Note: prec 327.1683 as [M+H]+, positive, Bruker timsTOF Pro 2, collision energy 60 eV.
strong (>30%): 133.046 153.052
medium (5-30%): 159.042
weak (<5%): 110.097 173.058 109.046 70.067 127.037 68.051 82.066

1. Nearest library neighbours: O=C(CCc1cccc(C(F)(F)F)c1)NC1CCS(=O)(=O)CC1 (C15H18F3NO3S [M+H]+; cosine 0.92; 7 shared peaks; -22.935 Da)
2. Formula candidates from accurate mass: C17H21F3N2O (+1.3 ppm), C20H20F2N2 (+4.8 ppm), C12H22N8OS (-8.3 ppm), C14H25F3N2OS (-9.0 ppm); 39 CHNOPSFCl formulas within 10 ppm
3. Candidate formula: C17H21F3N2O
4. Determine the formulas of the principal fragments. 173.058 C9H8F3+, 159.042 C8H6F3+, 110.097 C7H12N+
5. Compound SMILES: O=C(CCc1ccccc1C(F)(F)F)N(C1CC1)C1CCNC1
